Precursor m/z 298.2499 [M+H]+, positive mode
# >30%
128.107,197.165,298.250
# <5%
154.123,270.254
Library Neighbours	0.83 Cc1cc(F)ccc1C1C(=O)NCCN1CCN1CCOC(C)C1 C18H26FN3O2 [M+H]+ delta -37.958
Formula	C16H31N3O2
Rdbe	3
Smiles	C1(C)(C)C(=O)N(CCC)CCN1CCN1CCOCC1C
Instrument	Bruker timsTOF Pro 2
Collision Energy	20 eV
Ccs	171.8
